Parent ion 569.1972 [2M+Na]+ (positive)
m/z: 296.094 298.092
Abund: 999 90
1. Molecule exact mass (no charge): 273.1035
2. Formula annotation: C12H19NO4S
3. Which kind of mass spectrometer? Bruker timsTOF Pro 2
4. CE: 40 eV
5. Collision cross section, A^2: 234.5
